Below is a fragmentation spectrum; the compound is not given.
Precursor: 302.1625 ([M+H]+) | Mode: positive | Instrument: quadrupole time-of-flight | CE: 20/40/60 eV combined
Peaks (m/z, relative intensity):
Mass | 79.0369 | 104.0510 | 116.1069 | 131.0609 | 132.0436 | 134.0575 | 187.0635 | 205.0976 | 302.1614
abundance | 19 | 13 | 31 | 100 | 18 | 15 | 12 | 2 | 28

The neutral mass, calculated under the [M+H]+ assumption, is 302.1625 - 1.0073 = 301.1552 Da.
At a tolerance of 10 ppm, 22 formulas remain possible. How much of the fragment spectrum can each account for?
C7H24ClN9S -3.9 ppm, 63%
C15H19N5O2 +4.5 ppm, 100%
C10H17F2N9 -7.6 ppm, 93%
m/z 187.0635 cannot arise from C10H17F2N9, but from C15H19N5O2 it is readily C9H7N4O+.
Record: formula C15H19N5O2; mass accuracy +4.5 ppm; RDBE 9; chosen by fragment support.
Can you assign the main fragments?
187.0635 C9H7N4O+, loss of C6H13NO
132.0436 C8H6NO+, loss of C7H14N4O
116.1069 C6H14NO+, loss of C9H6N4O
104.0510 C7H6N+, loss of C8H14N4O2
Confirmed: CC1CCOCCN1C(=O)Cc1ccc(-n2cnnn2)cc1 (C15H19N5O2).
